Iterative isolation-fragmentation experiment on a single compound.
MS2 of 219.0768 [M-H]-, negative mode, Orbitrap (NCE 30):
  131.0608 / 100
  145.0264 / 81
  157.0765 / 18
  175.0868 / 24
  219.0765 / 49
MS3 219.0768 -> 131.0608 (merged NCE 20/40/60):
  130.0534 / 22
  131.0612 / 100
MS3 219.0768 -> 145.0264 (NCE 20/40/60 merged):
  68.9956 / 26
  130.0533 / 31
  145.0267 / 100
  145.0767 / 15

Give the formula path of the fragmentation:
C11H11N2O3- -(C3H4O3)-> C8H7N2-
FORMULA: C11H12N2O3
SMILES: Cc1nc2cc(C(=O)O)ccc2n1CCO
